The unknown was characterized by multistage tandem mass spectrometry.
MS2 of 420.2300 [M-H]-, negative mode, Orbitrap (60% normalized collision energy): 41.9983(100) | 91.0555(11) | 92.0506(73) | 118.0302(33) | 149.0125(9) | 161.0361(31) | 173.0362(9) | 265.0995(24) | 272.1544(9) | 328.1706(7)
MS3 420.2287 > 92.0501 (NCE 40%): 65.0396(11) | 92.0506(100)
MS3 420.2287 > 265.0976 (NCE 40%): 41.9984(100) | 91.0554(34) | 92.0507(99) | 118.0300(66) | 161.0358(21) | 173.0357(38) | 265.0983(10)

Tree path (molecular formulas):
C25H30N3O3- -(C19H24N2O3)-> C6H6N-
C25H30N3O3- -(C9H17NO)-> C16H13N2O2-
Q: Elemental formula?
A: C25H31N3O3
Q: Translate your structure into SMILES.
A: O=C(NCCc1ccccc1)c1ccc(NC(=O)N2CCC(C3CCOCC3)C2)cc1
